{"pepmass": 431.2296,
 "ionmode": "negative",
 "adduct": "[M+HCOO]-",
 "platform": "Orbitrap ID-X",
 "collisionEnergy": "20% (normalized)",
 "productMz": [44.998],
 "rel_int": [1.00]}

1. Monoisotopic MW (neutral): 386.2318
2. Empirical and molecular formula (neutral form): C21H30N4O3
3. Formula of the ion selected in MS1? C22H31N4O5-
4. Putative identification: 3-({1-[(4,5-dimethyl-1,3-oxazol-2-yl)methyl]piperidin-4-yl}methyl)-1-{[3-(hydroxymethyl)phenyl]methyl}urea
5. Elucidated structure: Cc1nc(CN2CCC(CNC(=O)NCc3cccc(CO)c3)CC2)oc1C
